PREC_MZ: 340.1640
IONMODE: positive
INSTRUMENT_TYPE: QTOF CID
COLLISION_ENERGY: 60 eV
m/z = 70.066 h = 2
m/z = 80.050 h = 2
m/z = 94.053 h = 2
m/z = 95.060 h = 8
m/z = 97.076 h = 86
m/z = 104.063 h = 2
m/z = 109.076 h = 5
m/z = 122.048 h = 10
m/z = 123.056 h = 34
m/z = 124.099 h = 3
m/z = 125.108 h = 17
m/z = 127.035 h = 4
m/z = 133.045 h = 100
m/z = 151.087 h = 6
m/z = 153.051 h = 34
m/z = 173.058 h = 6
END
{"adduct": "[M+H]+", "neutral_mass": "339.1558", "formula": "C17H20F3N3O", "rdbe": "8", "groups": "amide; benzene ring; pyrazole; trifluoromethyl", "smiles": "CCn1nc(C)c(C(=O)NC(C)c2ccc(C(F)(F)F)cc2)c1C"}
